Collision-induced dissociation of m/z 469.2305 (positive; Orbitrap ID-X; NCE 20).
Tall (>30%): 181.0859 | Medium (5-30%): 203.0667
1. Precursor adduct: [M+H]+
2. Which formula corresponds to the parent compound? C27H30F2N2O3
3. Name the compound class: Diphenylmethanes
4. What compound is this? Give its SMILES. COc1ccc(CN2CCN(C(c3ccc(F)cc3)c3ccc(F)cc3)CC2)c(OC)c1OC
5. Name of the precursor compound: lomerizine
